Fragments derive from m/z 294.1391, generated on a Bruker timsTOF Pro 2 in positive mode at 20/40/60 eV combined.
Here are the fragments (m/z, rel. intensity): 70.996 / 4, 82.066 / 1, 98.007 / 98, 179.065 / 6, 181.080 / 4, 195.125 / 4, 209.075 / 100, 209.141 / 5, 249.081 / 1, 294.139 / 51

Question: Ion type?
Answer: [M+H]+
Question: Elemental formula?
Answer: C13H19N5OS
Question: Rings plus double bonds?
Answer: 7
Question: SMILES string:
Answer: CN(C)c1noc(C2CCN(Cc3cncs3)CC2)n1
